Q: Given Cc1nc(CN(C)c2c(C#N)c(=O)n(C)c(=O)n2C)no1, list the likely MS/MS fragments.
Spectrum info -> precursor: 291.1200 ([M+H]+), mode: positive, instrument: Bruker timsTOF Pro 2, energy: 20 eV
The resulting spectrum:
107.0248:16 = C5H3N2O+
127.0511:10
150.0670:22 = C7H8N3O+
207.0884:100 = C9H11N4O2+
220.0842:2 = C9H10N5O2+
234.0989:2 = C10H12N5O2+
249.1098:4 = C10H13N6O2+
291.1202:13 = C12H15N6O3+
